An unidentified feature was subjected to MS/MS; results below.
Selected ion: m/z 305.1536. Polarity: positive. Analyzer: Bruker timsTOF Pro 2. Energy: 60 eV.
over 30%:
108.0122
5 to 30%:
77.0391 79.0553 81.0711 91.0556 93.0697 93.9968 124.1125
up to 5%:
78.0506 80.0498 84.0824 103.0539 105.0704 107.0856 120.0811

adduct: [M+H]+
neutral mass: 304.1457
precursor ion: C13H25N2O4S+
fragments: 108.0122 C2H6NO2S+; 93.9968 CH4NO2S+; 91.0556 C7H7+; 79.0553 C6H7+; 77.0391 C6H5+
formula: C13H24N2O4S
rdbe: 3
groups: carboxylic acid; sulfonamide
smiles: CN(C)S(=O)(=O)NC(C(=O)O)C(C1CCC1)C1CCC1
